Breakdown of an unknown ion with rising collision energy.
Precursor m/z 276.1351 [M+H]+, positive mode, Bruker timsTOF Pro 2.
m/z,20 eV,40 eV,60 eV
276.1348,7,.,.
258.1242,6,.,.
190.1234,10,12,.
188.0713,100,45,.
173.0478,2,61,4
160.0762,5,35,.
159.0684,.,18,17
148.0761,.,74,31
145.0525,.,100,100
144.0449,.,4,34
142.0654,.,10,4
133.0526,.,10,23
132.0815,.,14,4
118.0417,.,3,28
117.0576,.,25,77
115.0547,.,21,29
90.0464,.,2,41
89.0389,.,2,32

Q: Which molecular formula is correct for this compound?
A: C14H17N3O3
Q: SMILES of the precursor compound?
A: c1cc(-n2nnc(C(=O)O)c2CC)ccc1OC(C)C
